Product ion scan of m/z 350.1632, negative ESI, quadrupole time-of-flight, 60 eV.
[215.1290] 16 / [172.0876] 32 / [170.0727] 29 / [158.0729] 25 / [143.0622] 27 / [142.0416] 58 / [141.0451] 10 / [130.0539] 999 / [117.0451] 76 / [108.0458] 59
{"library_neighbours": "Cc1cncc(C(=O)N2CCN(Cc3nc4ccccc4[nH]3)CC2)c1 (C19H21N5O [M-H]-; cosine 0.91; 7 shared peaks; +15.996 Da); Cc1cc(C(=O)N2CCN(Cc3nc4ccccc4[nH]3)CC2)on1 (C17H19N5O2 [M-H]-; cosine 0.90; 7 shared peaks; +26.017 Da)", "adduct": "[M-H]-", "neutral_mass": "351.1695", "candidate_formulas": "C19H21N5O2 (+2.7 ppm), C11H25F4N5OS (-3.2 ppm), C19H29NOS2 (+4.0 ppm), C11H25N7O4S (+4.6 ppm), C12H26N5O5P (+9.5 ppm); 38 CHNOPSFCl formulas within 10 ppm", "formula": "C19H21N5O2", "fragments": "172.0876 C10H10N3-, 142.0416 C8H4N3-, 130.0539 C8H6N2-, 117.0451 C7H5N2-, 108.0458 C6H6NO-", "groups": "amide; tertiary amine; benzene ring; piperazine; imidazole", "smiles": "O=C(c1cc(C2CC2)no1)N1CCN(Cc2nc3ccccc3[nH]2)CC1"}
